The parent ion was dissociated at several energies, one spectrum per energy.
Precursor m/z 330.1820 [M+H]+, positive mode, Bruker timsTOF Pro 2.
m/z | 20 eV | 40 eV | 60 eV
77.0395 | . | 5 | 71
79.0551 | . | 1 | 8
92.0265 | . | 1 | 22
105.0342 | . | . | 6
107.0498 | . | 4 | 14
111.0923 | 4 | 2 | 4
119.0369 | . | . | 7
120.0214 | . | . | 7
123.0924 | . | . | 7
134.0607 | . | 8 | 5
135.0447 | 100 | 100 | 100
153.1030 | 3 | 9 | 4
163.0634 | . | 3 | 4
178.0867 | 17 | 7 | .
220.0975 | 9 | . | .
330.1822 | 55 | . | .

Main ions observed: 178.0867 C10H12NO2+; 135.0447 C8H7O2+; 107.0498 C7H7O+; 77.0395 C6H5+
Elemental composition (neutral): C18H23N3O3
Give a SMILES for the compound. COc1ccccc1C(=O)N1CCOCC1c1c(C)nn(C)c1C
